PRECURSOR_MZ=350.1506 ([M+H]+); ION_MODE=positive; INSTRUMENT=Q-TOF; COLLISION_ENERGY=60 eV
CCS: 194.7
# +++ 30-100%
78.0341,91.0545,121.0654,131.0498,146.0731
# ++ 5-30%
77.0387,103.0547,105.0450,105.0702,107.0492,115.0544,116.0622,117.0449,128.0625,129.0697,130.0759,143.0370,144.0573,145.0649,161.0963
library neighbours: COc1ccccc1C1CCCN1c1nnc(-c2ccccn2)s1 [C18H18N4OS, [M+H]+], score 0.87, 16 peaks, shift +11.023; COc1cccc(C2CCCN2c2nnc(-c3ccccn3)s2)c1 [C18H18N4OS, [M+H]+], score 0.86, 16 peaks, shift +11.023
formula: C20H19N3O3
smiles: COc1ccccc1C1CCN(C(=O)c2cc(-c3ccccn3)no2)C1
